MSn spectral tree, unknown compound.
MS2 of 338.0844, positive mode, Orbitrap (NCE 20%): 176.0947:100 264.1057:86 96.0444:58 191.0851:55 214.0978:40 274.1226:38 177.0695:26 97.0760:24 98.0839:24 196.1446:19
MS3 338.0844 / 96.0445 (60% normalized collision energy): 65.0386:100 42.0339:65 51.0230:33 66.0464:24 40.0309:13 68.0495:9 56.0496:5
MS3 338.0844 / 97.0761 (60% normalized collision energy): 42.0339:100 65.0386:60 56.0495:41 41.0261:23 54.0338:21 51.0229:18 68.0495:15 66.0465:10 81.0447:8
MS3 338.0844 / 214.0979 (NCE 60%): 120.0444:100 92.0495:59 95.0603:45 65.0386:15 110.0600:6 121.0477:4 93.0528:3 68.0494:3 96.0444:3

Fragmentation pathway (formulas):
C11H20N3O5S2+, minus C6H14N2O4S2 gives C5H6NO+
C11H20N3O5S2+, minus C6H11NO5S2 gives C5H9N2+
Adduct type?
[M+H]+
Give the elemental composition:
C11H19N3O5S2
Structure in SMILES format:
Cc1cc(CS(=O)(=O)N2CCN(S(C)(=O)=O)C(C)C2)on1
